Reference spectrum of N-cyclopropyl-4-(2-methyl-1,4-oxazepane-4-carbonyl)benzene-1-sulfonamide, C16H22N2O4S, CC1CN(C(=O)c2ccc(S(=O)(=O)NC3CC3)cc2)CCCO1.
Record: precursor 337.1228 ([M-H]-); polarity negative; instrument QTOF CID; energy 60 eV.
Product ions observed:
Mass, norm. int.
218.118, 999
234.115, 587
92.027, 248
120.023, 90
123.999, 82
91.042, 63
122.037, 52
169.040, 35
